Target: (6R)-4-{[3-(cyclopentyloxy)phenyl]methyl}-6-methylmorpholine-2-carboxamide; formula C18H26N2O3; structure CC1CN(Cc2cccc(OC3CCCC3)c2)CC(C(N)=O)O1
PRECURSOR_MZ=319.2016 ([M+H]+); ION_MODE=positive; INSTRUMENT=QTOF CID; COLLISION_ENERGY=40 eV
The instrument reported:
- strong (>30%): 107.0494
- medium (5-30%): 77.0386, 175.1123
- weak (<5%): 79.0542
Ion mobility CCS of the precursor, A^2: 186.6
